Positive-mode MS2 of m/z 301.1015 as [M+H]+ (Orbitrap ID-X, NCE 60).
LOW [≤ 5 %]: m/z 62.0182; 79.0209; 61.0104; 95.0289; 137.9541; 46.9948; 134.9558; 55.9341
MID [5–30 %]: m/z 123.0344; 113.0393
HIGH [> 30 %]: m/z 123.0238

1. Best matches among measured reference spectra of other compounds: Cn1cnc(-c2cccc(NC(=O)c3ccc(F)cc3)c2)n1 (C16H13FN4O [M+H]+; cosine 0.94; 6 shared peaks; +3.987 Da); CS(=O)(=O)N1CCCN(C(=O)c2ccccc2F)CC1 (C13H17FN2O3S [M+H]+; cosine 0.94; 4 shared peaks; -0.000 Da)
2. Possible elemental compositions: C13H17FN2O3S (-0.6 ppm), C11H11F3N6O (-1.4 ppm), C16H13F5 (+1.6 ppm), C13H14F6O (-2.2 ppm), C15H18ClFO3 (+4.6 ppm); 21 CHNOPSFCl formulas within 5 ppm
3. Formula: C13H17FN2O3S
4. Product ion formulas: 123.0238 C7H4FO+
5. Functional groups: amide; sulfonamide; benzene ring; pyrrolidine; aryl fluoride
6. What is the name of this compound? N-[1-(4-FLUOROBENZOYL)PYRROLIDIN-3-YL]ETHANE-1-SULFONAMIDE
7. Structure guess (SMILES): CCS(=O)(=O)NC1CCN(C(=O)c2ccc(F)cc2)C1
